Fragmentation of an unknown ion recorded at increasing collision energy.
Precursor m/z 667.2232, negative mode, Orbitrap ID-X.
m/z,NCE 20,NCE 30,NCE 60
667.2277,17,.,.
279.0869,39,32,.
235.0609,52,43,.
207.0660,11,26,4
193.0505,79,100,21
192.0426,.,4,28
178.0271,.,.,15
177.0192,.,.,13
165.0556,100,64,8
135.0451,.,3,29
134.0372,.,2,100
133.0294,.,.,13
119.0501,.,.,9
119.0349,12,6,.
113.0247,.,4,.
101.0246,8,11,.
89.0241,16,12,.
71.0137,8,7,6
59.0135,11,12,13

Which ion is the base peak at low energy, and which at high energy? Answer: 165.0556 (C9H9O3-) and 134.0372 (C8H6O2-), respectively.
ADDUCT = [M-H]-
FRAGMENTS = 279.0869 C14H15O6-, 235.0609 C12H11O5-, 207.0660 C11H11O4-, 193.0505 C10H9O4-, 192.0426 C10H8O4-, 178.0271 C9H6O4-, 177.0192 C9H5O4-, 165.0556 C9H9O3-
FORMULA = C31H40O16
CLASS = Lipids and lipid-like molecules > Prenol lipids > Terpene glycosides
NAME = Scropheanoside I
SMILES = COc1ccc(C=CC(=O)OC2C(C)OC(OC3C=C(CO)C4C(OC5OC(CO)C(O)C(O)C5O)OC=CC34)C(O)C2O)cc1O
